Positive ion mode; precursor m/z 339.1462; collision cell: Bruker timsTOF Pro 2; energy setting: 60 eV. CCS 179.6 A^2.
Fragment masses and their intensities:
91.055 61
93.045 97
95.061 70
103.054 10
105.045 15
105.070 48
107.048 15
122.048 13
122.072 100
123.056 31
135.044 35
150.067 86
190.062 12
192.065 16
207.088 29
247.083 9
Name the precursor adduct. [M+H]+. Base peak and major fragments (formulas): 247.083 C11H11N4O3+; 207.088 C9H11N4O2+; 190.062 C9H8N3O2+; 150.067 C7H8N3O+; 105.070 C8H9+; 103.054 C8H7+; 91.055 C7H7+. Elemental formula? C18H18N4O3. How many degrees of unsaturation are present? 12. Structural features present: amide; benzene ring; pyridine; pyrimidine. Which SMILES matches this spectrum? c1nc2c(cc1NC(=O)CCc1ccccc1)c(=O)n(C)c(=O)n2C.
